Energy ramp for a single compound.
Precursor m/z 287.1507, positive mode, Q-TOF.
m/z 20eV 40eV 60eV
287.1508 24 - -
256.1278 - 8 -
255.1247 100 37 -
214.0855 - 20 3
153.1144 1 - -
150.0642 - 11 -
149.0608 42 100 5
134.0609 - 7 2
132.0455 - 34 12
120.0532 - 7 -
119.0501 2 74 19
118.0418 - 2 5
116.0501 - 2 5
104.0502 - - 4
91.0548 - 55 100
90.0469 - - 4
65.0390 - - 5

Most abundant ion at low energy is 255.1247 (C14H15N4O+); at high energy it is 91.0548 (C7H7+).
ADDUCT	[M+H]+
FORMULA	C15H18N4O2
SMILES	COCc1ccccc1C(=O)Nc1nnc2n1CCCC2
NAME	2-(methoxymethyl)-N-{5H,6H,7H,8H-[1,2,4]triazolo[4,3-a]pyridin-3-yl}benzamide
